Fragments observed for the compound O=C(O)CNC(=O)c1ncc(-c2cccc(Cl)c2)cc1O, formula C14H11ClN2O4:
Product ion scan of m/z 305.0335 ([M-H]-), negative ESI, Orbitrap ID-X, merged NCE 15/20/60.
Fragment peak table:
- +++ (over 30%): 261.0423
- ++ (5 to 30%): 168.0445 204.0210 305.0324 [C14H10ClN2O4-]
